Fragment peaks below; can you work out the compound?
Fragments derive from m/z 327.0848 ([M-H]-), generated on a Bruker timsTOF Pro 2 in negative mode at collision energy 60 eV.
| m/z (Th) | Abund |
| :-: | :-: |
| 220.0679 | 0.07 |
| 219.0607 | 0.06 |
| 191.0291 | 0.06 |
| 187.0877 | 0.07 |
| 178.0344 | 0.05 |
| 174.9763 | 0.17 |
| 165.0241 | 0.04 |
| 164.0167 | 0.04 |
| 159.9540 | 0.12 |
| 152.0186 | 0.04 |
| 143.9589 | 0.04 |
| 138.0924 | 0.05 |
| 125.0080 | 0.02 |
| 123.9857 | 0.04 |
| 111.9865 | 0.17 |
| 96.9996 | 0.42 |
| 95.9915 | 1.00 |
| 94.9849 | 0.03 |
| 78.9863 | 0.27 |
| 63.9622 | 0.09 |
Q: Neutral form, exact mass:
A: 328.0915
Q: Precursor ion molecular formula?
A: C14H19N2O3S2-
Q: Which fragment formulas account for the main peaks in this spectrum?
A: 220.0679 C11H12N2OS-, 219.0607 C11H11N2OS-, 174.9763 C5H5NO2S2-, 159.9540 C4H2NO2S2-, 96.9996 C4H3NS-, 95.9915 C4H2NS-, 78.9863 CH3O2S-, 63.9622 O2S-
Q: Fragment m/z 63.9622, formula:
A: O2S-
Q: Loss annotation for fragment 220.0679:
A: C3H7O2S
Q: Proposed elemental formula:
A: C14H20N2O3S2
Q: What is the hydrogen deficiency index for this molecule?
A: 6
Q: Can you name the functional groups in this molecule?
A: amide, tertiary amine, piperidine, thiophene
Q: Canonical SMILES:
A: CS(=O)(=O)c1ccsc1NC(=O)C1CCN(C2CC2)CC1
